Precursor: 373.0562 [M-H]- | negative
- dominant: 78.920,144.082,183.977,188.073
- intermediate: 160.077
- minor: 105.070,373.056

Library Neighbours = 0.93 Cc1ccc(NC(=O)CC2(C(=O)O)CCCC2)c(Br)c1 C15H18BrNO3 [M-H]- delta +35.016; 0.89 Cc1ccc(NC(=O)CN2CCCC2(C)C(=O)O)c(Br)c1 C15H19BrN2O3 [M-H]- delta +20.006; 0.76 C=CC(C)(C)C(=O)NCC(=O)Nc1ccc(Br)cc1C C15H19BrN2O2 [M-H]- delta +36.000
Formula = C18H19BrN2O2
Rdbe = 10
Smiles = Cc1ccc(C(=O)NCC(=O)Nc2ccc(Br)c(C)c2)cc1C
Instrument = Bruker timsTOF Pro 2
Collision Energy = 40 eV
Ccs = 191.2
